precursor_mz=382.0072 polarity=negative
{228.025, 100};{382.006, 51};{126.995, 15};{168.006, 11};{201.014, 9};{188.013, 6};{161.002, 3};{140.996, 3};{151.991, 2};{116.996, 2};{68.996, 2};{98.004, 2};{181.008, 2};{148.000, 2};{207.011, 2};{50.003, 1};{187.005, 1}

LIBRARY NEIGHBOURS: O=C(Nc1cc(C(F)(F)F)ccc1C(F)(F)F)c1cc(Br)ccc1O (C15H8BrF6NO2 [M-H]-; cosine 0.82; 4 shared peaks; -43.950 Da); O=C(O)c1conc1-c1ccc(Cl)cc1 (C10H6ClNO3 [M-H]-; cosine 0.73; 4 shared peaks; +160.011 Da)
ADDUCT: [M-H]-
FORMULA: C15H8ClF6NO2
PRECURSOR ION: C15H7ClF6NO2-
FRAGMENTS: 228.025 C8H4F6N-; 168.006 C8HF3N-; 126.995 C6H4ClO-
SMILES: O=C(Nc1cc(C(F)(F)F)cc(C(F)(F)F)c1)c1cc(Cl)ccc1O
INSTRUMENT: Orbitrap ID-X, MSn scans merged into one pseudo-MS2
COLLISION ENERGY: merged NCE 20/40/60
